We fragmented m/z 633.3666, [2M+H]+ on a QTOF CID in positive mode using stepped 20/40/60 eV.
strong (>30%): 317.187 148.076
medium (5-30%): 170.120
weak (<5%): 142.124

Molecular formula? C18H24N2O3
Unsaturation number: 8
Q: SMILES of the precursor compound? O=C(C1NCCOc2ccccc21)N1CCC2(CCOCC2)C1
